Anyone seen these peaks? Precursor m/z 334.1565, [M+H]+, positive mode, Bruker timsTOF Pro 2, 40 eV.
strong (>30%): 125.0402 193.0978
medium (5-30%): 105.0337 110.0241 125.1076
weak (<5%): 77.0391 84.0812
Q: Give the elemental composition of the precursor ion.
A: C17H21FN3O3+
Q: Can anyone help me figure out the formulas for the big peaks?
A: 125.1076 C7H13N2+; 125.0402 C7H6FO+; 105.0337 C7H5O+; 77.0391 C6H5+
Q: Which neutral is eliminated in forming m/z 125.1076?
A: C10H8FNO3
Q: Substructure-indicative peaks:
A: 77.0391 = phenyl
Q: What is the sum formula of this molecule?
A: C17H20FN3O3
Q: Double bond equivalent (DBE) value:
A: 9
Q: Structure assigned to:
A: 2-tert-butyl-N-[(3-fluoro-4-hydroxyphenyl)methyl]-4-methyl-6-oxo-1,6-dihydropyrimidine-5-carboxamide
Q: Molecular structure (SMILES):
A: Cc1nc(C(C)(C)C)[nH]c(=O)c1C(=O)NCc1ccc(O)c(F)c1
